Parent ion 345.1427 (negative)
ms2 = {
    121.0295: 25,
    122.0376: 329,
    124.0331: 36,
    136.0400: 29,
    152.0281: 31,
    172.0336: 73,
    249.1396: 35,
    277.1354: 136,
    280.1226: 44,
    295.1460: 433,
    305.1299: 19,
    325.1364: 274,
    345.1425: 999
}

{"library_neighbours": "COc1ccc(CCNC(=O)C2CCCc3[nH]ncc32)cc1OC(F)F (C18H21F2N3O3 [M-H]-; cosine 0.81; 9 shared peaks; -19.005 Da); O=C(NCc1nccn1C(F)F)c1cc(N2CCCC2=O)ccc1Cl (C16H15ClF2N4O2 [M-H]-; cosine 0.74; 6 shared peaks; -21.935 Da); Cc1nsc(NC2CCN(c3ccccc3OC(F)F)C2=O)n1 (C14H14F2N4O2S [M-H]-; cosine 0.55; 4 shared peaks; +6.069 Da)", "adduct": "[M-H]-", "formula": "C19H20F2N2O2", "precursor_ion": "C19H19F2N2O2-", "fragments": "325.1364 C19H18FN2O2-; 295.1460 C18H19N2O2-; 280.1226 C17H16N2O2-; 249.1396 C17H17N2-; 172.0336 C8H6F2O2-; 152.0281 C8H5FO2-; 124.0331 C7H5FO-; 122.0376 C7H6O2-", "name": "{[4-(difluoromethoxy)-3-methoxyphenyl]methyl}[2-(1H-indol-3-yl)ethyl]amine", "smiles": "COc1cc(CNCCc2c[nH]c3ccccc23)ccc1OC(F)F", "instrument": "Bruker timsTOF Pro 2", "collision_energy": "20/40/60 eV combined", "ccs": "175.5"}
